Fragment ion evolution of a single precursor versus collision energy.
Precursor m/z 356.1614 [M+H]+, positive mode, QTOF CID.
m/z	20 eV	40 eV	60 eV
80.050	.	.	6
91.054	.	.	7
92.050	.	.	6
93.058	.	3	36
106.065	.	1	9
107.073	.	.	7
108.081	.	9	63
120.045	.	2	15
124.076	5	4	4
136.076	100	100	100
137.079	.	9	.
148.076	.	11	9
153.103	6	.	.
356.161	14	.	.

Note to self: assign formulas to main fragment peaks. 148.076 C9H10NO+, 136.076 C8H10NO+, 120.045 C7H6NO+, 108.081 C7H10N+, 93.058 C6H7N+
Formula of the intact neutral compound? C19H21N3O4
Suggested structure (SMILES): Cc1cc(C)c(CNC(=O)CN2C(=O)C(C)Oc3ccccc32)c(=O)[nH]1
